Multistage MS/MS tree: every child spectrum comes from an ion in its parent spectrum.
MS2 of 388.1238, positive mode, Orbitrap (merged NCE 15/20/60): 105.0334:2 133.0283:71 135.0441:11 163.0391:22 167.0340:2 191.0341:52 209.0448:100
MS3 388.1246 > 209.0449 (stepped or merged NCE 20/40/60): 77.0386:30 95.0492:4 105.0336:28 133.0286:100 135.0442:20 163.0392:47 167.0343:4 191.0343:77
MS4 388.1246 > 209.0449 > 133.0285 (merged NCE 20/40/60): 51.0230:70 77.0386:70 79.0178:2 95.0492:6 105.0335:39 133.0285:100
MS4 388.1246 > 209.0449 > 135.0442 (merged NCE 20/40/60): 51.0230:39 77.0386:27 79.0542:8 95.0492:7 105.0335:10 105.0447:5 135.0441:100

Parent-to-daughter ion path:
C16H22NO10+ -(C6H13NO5)-> C10H9O5+ -(C2H4O3)-> C8H5O2+
C16H22NO10+ -(C6H13NO5)-> C10H9O5+ -(C2H2O3)-> C8H7O2+
Adduct: [M+NH4]+
Formula: C16H18O10
Class: Organic oxygen compounds > Organooxygen compounds > Carbohydrates and carbohydrate conjugates
Name: Thyrsifloside
Smiles: OCC1OC(Oc2cc3c(cc2C=CC(=O)O)OCO3)C(O)C(O)C1O
